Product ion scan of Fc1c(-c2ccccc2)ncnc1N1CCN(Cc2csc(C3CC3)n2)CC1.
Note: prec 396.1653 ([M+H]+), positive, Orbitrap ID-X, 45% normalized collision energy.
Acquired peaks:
[
m/z 68.0491 intensiteit 39 C4H6N+
m/z 70.9946 intensiteit 124
m/z 138.0368 intensiteit 999 C7H8NS+
m/z 216.0931 intensiteit 148 C12H11FN3+
]
